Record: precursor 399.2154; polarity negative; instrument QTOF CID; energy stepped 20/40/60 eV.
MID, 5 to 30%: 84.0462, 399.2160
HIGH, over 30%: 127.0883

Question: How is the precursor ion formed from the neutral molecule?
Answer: [M-H]-
Question: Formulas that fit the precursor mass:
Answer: C11H30FN10O3P (+0.7 ppm), C17H37FN2O3S2 (-0.7 ppm), C19H36Cl2F2N2 (+0.8 ppm), C20H28N6O3 (+1.0 ppm), C18H30F2N6S (+1.5 ppm); 76 CHNOPSFCl formulas within 10 ppm
Question: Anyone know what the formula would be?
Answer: C20H28N6O3
Question: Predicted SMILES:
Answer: CC1CN(C(=O)Nc2ccc(N3CCN(C(=O)C4CC4)CC3)nc2)CC1C(N)=O
Question: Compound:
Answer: (3S,4S)-N1-[6-(4-cyclopropanecarbonylpiperazin-1-yl)pyridin-3-yl]-4-methylpyrrolidine-1,3-dicarboxamide
